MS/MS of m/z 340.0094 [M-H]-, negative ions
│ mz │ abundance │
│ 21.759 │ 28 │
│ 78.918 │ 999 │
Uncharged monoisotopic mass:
341.0164
Molecular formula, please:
C16H12BrN3O
Annotate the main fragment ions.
78.918 Br-
In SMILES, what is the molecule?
O=C(Nc1ccccc1Br)c1cccc(-n2cccn2)c1
Instrument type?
Bruker timsTOF Pro 2
Energy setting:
40 eV
Collision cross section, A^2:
179.3
